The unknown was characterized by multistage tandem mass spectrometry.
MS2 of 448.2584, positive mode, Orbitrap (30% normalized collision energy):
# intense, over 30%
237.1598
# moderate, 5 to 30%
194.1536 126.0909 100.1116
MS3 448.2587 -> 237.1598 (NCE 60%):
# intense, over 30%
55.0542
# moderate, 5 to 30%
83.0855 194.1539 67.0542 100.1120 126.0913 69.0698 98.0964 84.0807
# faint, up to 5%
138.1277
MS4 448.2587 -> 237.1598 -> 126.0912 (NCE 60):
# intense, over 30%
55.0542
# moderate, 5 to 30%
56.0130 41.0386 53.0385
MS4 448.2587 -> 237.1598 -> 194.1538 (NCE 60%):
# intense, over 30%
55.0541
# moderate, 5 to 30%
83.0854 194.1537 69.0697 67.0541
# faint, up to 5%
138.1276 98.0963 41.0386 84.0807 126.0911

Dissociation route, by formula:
C27H34N3O3+ -(C14H13NO)-> C13H21N2O2+ -(C6H9NO)-> C7H12NO+
C27H34N3O3+ -(C14H13NO)-> C13H21N2O2+ -(CHNO)-> C12H20NO+
Adduct: [M+H]+
Formula: C27H33N3O3
Smiles: CC1CCN(C(=O)C2CCN(C(=O)Nc3cccc(-c4ccc5c(c4)CCO5)c3)CC2)CC1
